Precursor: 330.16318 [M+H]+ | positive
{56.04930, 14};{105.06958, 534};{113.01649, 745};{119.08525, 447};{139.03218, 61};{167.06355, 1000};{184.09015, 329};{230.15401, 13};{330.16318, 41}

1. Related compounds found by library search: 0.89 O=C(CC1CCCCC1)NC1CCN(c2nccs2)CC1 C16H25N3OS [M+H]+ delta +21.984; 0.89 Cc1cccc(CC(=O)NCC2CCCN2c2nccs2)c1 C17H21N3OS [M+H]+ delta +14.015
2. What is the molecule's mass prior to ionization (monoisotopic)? 329.1562
3. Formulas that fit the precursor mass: C18H23N3OS (-0.9 ppm), C12H26Cl2FN5 (+3.0 ppm), C13H23F4N3S (+3.1 ppm), C15H24FN3O2S (-4.3 ppm), C19H24NO2P (+4.4 ppm); 17 CHNOPSFCl formulas within 5 ppm
4. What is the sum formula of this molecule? C18H23N3OS
5. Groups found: amide; benzene ring; piperidine; thiazole
6. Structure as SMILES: s1ccnc1N1CCC(NC(=O)CCc2ccccc2C)CC1
7. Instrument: Orbitrap ID-X
8. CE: 45% (normalized)
